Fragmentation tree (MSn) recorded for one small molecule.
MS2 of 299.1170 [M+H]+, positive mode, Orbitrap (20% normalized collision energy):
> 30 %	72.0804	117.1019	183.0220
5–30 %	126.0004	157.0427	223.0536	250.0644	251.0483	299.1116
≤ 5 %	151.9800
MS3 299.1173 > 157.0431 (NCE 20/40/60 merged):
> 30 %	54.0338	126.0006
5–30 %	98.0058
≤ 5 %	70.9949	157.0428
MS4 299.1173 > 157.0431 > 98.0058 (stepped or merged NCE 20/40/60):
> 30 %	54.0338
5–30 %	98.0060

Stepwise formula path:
C12H19N4O3S+ -(C6H10N2O2)-> C6H9N2OS+ -(C2H5NO)-> C4H4NS+
{"formula": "C12H18N4O3S", "smiles": "CNC(=O)c1ccsc1NC(=O)NC(C(N)=O)C(C)C"}
